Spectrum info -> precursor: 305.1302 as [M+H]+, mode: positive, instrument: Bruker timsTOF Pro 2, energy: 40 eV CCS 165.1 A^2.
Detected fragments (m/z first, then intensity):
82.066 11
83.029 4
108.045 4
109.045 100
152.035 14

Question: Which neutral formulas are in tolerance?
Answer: C11H20F4N2OS (-1.1 ppm), C16H17FN2O3 (+2.0 ppm), C10H19F3N2O5 (-5.5 ppm); 44 CHNOPSFCl formulas within 10 ppm
Question: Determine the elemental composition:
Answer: C16H17FN2O3
Question: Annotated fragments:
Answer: 152.035 C7H6NO3+, 109.045 C7H6F+, 82.066 C5H8N+
Question: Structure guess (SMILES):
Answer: Cn1cc(C(N)=O)cc1C(=O)OCCCc1ccc(F)cc1
